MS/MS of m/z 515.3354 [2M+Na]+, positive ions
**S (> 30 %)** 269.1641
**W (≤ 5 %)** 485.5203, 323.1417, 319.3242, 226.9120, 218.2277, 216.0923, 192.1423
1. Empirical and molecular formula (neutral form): C15H22N2O
2. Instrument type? Bruker timsTOF Pro 2
3. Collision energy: 20 eV
4. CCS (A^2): 231.2
